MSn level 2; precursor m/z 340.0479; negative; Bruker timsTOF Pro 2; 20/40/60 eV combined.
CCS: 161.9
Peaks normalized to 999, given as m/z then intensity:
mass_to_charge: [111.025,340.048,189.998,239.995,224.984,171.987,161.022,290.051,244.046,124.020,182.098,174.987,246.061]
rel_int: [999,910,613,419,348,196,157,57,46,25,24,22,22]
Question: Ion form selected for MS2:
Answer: [M-H]-
Question: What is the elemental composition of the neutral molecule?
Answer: C12H14F3NO5S
Question: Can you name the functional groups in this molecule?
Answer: carboxylic acid; sulfonamide; benzene ring; aryl fluoride
Question: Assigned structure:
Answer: CC(C)C(NS(=O)(=O)c1cc(F)ccc1OC(F)F)C(=O)O
